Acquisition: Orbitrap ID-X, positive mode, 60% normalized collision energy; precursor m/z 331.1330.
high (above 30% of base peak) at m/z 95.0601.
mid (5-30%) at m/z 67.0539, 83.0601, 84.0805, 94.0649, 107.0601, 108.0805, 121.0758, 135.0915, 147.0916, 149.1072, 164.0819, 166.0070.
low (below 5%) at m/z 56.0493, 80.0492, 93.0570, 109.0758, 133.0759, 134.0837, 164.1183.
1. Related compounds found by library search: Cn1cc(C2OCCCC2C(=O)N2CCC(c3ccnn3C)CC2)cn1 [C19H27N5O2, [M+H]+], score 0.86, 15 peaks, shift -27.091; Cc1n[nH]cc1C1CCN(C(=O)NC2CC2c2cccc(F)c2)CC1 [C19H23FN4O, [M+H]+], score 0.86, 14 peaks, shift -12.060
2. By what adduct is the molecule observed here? [M+H]+
3. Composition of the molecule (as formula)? C15H18N6OS
4. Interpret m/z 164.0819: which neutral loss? C7H9N3S
5. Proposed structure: Cc1nsc(NC(=O)N2CCC(c3cnn(C)c3)CC2)c1C#N
